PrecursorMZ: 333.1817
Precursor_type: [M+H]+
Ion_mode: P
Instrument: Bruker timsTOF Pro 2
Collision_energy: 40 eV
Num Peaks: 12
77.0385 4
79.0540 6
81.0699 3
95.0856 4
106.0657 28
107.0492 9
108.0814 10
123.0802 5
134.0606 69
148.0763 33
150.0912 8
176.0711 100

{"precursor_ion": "C18H25N2O4+", "fragments": "176.0711 C10H10NO2+; 148.0763 C9H10NO+; 134.0606 C8H8NO+; 108.0814 C7H10N+; 106.0657 C7H8N+", "diagnostic_ions": "77.0385 = phenyl", "formula": "C18H24N2O4", "rdbe": "8", "groups": "carboxylic acid; amide; benzene ring", "smiles": "CC(=O)Nc1cccc(C(=O)NC2(CC(=O)O)CCCCC2)c1C"}
